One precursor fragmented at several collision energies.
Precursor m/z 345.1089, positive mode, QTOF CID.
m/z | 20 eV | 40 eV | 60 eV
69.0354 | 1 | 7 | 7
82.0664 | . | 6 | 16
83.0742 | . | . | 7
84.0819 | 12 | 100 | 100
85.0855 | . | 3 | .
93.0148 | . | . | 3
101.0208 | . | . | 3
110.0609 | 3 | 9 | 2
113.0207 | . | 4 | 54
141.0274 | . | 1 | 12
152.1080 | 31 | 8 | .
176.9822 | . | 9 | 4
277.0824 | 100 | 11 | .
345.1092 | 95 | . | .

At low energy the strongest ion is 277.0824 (C11H15F2N2O2S+), but at high energy 84.0819 (C5H10N+) outgrows it.
Ionization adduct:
[M+H]+
Assign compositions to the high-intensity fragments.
277.0824 C11H15F2N2O2S+, 113.0207 C6H3F2+, 84.0819 C5H10N+, 82.0664 C5H8N+
Molecular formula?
C15H18F2N2O3S
Tentative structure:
O=C(C1CC1)N1CCC(NS(=O)(=O)c2cccc(F)c2F)CC1
